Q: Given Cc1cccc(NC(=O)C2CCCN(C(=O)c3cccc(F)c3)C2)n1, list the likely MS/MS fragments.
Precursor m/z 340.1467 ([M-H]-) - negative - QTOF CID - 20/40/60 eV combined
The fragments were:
Dominant: [107.0613; 340.1478]
Intermediate: [95.0294; 164.0502; 189.1024]
Minor: [164.0549; 189.1066]
